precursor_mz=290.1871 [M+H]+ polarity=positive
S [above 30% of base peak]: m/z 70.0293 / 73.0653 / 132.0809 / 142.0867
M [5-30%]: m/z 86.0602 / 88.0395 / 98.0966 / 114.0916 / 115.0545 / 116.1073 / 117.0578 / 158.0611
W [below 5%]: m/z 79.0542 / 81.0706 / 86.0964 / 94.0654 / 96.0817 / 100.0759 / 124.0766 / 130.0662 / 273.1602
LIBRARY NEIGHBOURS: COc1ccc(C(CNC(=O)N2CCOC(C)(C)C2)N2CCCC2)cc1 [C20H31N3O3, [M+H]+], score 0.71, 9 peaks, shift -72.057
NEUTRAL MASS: 289.1790
FORMULA: C16H23N3O2
FRAGMENTS: 142.0867 C7H12NO2+; 132.0809 C9H10N+; 88.0395 C3H6NO2+; 73.0653 C4H9O+; 70.0293 C3H4NO+
SMILES: CC1(C)CN(C(=O)NC2Cc3ccccc3C2N)CCO1
INSTRUMENT: Bruker timsTOF Pro 2
COLLISION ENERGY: 40 eV
CCS: 174.2
